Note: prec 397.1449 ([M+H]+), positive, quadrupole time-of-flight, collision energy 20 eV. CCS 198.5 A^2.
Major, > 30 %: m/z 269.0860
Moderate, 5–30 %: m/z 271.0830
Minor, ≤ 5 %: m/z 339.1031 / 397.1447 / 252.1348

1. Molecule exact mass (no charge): 396.1364
2. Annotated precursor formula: C18H23ClFN4O3+
3. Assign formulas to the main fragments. 339.1031 C15H17ClFN4O2+, 269.0860 C13H15ClFN2O+
4. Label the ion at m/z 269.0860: C13H15ClFN2O+
5. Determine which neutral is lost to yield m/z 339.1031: C3H6O
6. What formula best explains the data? C18H22ClFN4O3
7. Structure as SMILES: COC(C)c1noc(CN2CCC(C(=O)Nc3ccc(F)c(Cl)c3)CC2)n1
8. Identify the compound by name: N-(3-chloro-4-fluorophenyl)-1-{[3-(1-methoxyethyl)-1,2,4-oxadiazol-5-yl]methyl}piperidine-4-carboxamide
